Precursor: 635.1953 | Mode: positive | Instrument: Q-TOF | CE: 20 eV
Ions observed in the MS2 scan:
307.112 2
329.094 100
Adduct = [2M+Na]+
Formula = C15H18N2O3S
